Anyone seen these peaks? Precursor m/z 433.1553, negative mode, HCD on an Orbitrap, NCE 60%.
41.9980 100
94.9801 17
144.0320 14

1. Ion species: [M-H]-
2. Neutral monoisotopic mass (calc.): 434.1624
3. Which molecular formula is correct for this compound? C20H26N4O5S
4. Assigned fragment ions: 41.9980 CNO-
5. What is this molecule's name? N-(4-METHYLCYCLOHEXYL)-5-[4-(MORPHOLINE-4-SULFONYL)PHENYL]-1,3,4-OXADIAZOLE-2-CARBOXAMIDE
6. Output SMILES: CC1CCC(NC(=O)c2nnc(-c3ccc(S(=O)(=O)N4CCOCC4)cc3)o2)CC1
